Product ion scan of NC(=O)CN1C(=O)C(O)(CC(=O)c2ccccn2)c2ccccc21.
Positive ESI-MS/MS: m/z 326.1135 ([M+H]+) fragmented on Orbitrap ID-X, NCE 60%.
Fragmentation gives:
[78.034,7]
[96.044,100]
[122.060,6]
[124.039,21]
[130.065,3]
[158.060,3]
[206.084,3]
[207.092,7]
[234.079,3]
[235.087,14]
[263.081,17]
